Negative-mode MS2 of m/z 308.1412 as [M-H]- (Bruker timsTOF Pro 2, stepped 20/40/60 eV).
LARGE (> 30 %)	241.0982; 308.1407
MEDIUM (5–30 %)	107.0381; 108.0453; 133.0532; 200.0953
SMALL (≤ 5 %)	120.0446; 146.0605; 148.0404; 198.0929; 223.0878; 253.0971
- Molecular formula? C18H19N3O2
- Annotation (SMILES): Cc1ccc(OCc2cccc(C(=O)NCC(C)C#N)c2)cn1
